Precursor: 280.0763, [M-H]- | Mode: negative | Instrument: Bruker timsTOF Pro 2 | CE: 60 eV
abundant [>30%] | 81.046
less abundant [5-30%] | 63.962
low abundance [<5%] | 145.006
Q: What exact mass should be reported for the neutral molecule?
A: 281.0834
Q: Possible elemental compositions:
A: C12H15N3O3S (+0.6 ppm), C11H17ClFNO4 (+2.0 ppm), C9H13F2N3O5 (+4.4 ppm), C11H18Cl2FN3 (-9.3 ppm); 34 CHNOPSFCl formulas within 10 ppm
Q: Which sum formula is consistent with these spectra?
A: C12H15N3O3S
Q: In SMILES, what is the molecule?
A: c1(C)c(NS(=O)(=O)c2cn(C)cn2)ccc(C)c1O
